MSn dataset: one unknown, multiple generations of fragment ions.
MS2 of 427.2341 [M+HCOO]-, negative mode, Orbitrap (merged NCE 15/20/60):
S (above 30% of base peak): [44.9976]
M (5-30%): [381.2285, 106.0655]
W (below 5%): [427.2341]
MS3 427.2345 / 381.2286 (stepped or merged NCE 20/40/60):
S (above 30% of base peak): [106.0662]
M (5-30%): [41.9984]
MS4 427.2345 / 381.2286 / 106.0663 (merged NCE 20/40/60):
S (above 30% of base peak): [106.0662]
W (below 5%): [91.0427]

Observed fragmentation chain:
C23H31N4O4-, minus CH2O2 gives C22H29N4O2-, minus C15H21N3O2 gives C7H8N-
1. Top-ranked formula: C22H30N4O2
2. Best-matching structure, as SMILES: COc1ccc(C(CNC(=O)Nc2cccc(C)c2)N2CCN(C)CC2)cc1
